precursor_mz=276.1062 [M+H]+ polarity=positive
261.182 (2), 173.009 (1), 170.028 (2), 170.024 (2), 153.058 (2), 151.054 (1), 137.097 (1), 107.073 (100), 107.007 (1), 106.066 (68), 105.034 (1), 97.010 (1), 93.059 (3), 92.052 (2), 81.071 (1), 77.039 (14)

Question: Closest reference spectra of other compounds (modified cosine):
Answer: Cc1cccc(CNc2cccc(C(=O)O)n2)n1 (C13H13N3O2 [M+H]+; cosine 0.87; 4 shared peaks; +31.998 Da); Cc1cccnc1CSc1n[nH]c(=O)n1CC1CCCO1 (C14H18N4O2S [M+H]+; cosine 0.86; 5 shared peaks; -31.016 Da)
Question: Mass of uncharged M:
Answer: 275.0980
Question: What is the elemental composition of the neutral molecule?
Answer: C15H17NO2S
Question: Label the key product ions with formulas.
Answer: 107.073 C7H9N+; 106.066 C7H8N+; 93.059 C6H7N+; 77.039 C6H5+
Question: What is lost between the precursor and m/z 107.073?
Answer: C8H9O2S
Question: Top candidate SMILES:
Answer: CCc1ccc(S(=O)(=O)N(C)c2ccccc2)cc1
Question: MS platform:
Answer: Bruker timsTOF Pro 2
Question: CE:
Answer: stepped 20/40/60 eV
Question: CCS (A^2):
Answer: 162.9
